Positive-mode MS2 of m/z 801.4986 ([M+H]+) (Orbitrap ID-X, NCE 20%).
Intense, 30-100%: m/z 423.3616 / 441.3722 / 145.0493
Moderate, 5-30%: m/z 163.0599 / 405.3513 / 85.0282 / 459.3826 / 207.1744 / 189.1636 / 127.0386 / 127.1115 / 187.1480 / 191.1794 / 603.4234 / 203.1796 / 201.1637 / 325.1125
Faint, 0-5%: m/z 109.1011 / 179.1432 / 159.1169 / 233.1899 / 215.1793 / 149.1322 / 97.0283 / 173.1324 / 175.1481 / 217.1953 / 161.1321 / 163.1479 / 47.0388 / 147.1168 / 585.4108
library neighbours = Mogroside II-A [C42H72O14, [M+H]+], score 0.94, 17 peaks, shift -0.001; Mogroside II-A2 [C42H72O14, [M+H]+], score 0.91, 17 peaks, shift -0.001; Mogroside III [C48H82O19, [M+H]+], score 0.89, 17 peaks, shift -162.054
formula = C42H72O14
class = Steroids and steroid derivatives
groups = alcohol, glycoside, steroid-type tetracycle
name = Mogroside IIA1
smiles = CC(CCC(OC1OC(COC2OC(CO)C(O)C(O)C2O)C(O)C(O)C1O)C(C)(C)O)C1CCC2(C)C3CC=C4C(CCC(O)C4(C)C)C3(C)C(O)CC12C
